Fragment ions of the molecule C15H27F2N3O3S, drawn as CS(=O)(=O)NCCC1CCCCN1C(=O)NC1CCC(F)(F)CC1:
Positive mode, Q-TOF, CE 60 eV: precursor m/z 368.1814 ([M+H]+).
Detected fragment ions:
Mz:67.055, relInt:197, assignment:C5H7+
Mz:70.066, relInt:217, assignment:C4H8N+
Mz:84.082, relInt:490, assignment:C5H10N+
Mz:95.086, relInt:554, assignment:C7H11+
Mz:99.061, relInt:159, assignment:C6H8F+
Mz:108.012, relInt:645, assignment:C2H6NO2S+
Mz:110.097, relInt:189, assignment:C7H12N+
Mz:112.076, relInt:498, assignment:C6H10NO+
Mz:112.113, relInt:470, assignment:C7H14N+
Mz:148.043, relInt:129, assignment:C5H10NO2S+
Mz:155.118, relInt:1000, assignment:C8H15N2O+
Mz:207.117, relInt:252, assignment:C8H19N2O2S+
Collision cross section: 185.2
